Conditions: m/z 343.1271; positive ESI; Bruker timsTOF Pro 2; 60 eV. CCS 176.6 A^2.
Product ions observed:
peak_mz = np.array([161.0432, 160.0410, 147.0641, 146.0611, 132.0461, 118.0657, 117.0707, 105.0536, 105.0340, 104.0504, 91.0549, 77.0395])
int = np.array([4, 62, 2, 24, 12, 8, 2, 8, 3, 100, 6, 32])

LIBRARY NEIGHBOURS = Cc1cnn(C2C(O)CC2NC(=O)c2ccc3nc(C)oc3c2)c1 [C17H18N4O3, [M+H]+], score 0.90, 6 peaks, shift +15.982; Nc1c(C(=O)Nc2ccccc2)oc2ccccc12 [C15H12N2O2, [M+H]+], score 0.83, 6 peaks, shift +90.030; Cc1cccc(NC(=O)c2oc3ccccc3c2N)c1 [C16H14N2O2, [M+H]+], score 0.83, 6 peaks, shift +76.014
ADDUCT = [M+H]+
FORMULA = C16H17F3N2O3
FRAGMENTS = 118.0657 C8H8N+
DIAGNOSTIC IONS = 105.0340 = benzoyl
RDBE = 8
GROUPS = amide; benzene ring; morpholine; trifluoromethyl
SMILES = Cc1nc2ccc(C(=O)N3CC(C(F)(F)F)OC(C)(C)C3)cc2o1
